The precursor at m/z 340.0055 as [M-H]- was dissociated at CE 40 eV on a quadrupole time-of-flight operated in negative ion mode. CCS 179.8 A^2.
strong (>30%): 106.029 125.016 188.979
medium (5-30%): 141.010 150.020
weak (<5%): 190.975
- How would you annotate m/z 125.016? C7H6Cl-
- From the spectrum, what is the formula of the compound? C14H12ClNO5S
- Structure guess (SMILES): Cc1ccc(Cl)cc1S(=O)(=O)Nc1ccc(C(=O)O)cc1O
